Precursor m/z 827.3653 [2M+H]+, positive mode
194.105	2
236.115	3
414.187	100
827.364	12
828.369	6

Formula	C17H22F3N7O2
Groups	amide, morpholine, pyrazole, trifluoromethyl
Smiles	Cc1nn(CC(F)(F)F)c(C)c1C1COCCN1C(=O)c1nc2n(n1)CCCN2
Instrument	Bruker timsTOF Pro 2
Collision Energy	20 eV
Ccs	262.8
